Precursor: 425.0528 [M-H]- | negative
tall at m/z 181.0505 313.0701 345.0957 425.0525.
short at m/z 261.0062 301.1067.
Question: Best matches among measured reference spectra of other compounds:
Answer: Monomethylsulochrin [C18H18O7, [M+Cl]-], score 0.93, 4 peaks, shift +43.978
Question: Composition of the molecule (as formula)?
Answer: C18H18O10S
Question: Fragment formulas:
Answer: 345.0957 C18H17O7-, 313.0701 C17H13O6-, 181.0505 C9H9O4-
Question: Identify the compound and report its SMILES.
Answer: COC(=O)c1cc(OS(=O)(=O)O)cc(OC)c1C(=O)c1c(O)cc(C)cc1OC
Question: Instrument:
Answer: Orbitrap ID-X
Question: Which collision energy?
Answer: NCE 20
